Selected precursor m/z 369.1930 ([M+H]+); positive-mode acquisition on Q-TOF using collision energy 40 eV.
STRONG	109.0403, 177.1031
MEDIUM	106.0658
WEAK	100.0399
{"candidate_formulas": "C20H24N4O3 (+2.4 ppm), C16H29FO8 (+2.9 ppm), C16H30ClFN2O4 (-5.7 ppm), C17H28N4O3S (-6.8 ppm); 58 CHNOPSFCl formulas within 10 ppm", "formula": "C20H24N4O3", "smiles": "Cc1c(C(=O)Nc2ccc(CN3CCOC3=O)cc2)cnn1C1CCCC1"}
